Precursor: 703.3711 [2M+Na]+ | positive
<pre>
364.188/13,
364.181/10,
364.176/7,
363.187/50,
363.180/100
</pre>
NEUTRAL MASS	340.1899
FORMULA	C19H24N4O2
PRECURSOR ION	C38H48N8NaO4+
FRAGMENTS	363.180 C19H24N4NaO2+
INSTRUMENT	Bruker timsTOF Pro 2
COLLISION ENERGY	20 eV
CCS	249.1
